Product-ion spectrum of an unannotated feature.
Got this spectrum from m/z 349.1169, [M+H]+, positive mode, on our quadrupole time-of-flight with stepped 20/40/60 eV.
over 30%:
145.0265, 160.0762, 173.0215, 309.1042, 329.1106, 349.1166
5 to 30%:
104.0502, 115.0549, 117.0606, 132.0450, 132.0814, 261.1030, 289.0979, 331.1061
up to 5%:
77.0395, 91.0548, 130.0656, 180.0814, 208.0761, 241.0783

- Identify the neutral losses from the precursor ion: FH (hydrogen fluoride) to 329.1106
- Formula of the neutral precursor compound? C18H15F3N2O2
- State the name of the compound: N-[3-(2-oxopyrrolidin-1-yl)phenyl]-2-(trifluoromethyl)benzamide
- Which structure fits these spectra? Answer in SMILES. O=C(Nc1cccc(N2CCCC2=O)c1)c1ccccc1C(F)(F)F
